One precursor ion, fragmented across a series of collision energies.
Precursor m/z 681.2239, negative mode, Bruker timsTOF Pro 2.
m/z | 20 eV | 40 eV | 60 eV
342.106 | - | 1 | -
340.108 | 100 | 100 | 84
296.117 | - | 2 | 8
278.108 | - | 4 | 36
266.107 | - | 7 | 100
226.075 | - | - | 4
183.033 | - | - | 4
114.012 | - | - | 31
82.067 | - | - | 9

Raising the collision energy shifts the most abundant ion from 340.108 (C15H19ClN3O4-) to 266.107 (C13H17ClN3O-).
Question: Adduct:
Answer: [2M-H]-
Question: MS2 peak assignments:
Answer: 340.108 C15H19ClN3O4-; 266.107 C13H17ClN3O-; 114.012 C5H5ClN-
Question: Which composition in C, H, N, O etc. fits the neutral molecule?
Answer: C15H20ClN3O4
Question: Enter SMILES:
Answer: C1OCCC1(C(=O)O)N1CCN(C(=O)c2cc(Cl)cn2C)CC1
